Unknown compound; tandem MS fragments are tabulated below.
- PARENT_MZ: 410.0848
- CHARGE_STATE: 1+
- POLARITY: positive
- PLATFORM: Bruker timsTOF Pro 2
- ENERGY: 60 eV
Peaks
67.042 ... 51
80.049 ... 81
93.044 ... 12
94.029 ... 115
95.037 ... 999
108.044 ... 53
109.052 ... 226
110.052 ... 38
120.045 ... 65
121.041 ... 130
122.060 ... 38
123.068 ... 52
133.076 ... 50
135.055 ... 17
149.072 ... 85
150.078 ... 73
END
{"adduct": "[M+H]+", "neutral_mass": "409.0766", "formula": "C17H19N3O5S2", "smiles": "CC1CN(S(=O)(=O)c2cccc(S(=O)(=O)NC3CC3)c2)c2cccnc2O1"}
